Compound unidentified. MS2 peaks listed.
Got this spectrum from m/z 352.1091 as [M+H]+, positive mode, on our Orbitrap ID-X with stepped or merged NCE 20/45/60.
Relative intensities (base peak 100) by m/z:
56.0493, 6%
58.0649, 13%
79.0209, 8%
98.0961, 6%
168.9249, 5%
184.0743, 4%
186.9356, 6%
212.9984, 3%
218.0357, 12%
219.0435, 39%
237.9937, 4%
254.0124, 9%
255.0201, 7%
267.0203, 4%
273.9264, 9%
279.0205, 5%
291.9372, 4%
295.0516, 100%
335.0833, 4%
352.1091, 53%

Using [M+H]+, the arithmetic 352.1091 - 1.0073 gives 351.1018 Da for M.
5 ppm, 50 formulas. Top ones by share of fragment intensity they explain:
C16H19Cl2N5 +0.2 ppm, 85%
C11H24ClF2N3OS2 +0.2 ppm, 82%
C8H23Cl2N7O2S +2.1 ppm, 83%
Tied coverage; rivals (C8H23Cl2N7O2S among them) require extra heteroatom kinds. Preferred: C16H19Cl2N5, +0.2 ppm, RDBE 9.
Identify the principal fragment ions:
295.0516 C13H13Cl2N4+, loss of C3H7N
279.0205 C12H9Cl2N4+, loss of C4H11N
255.0201 C10H9Cl2N4+, loss of C6H11N
254.0124 C10H8Cl2N4+, loss of C6H12N
219.0435 C10H8ClN4+, loss of C6H12ClN
218.0357 C10H7ClN4+, loss of C6H13ClN
98.0961 C6H12N+, loss of C10H8Cl2N4
58.0649 C3H8N+, loss of C13H12Cl2N4
56.0493 C3H6N+, loss of C13H14Cl2N4
Fragmentation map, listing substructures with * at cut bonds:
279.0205 *CN(C*)c1ncc(-c2cccc(Cl)c2Cl)c(N)n1
255.0201 *N(*)c1ncc(-c2cccc(Cl)c2Cl)c(N)n1
254.0124 *N(*)c1ncc(-c2cccc(Cl)c2Cl)c(N)n1
98.0961 *CC(C)NC(C)C*
Taken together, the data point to CC1CN(c2ncc(-c3cccc(Cl)c3Cl)c(N)n2)CC(C)N1 (C16H19Cl2N5).
Because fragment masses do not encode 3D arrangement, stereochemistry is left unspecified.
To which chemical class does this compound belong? Organoheterocyclic compounds > Diazines > Pyrimidines and pyrimidine derivatives
